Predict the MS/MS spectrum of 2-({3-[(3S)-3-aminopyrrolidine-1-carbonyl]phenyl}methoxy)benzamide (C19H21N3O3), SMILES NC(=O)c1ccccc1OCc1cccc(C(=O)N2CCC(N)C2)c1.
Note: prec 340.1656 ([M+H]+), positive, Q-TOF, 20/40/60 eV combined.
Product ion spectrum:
INTENSE (> 30 %): 91.0547, 119.0497, 203.1183
MODERATE (5–30 %): 220.1451, 323.1393, 340.1653
FAINT (≤ 5 %): 160.0763, 211.0761
CCS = 175.5
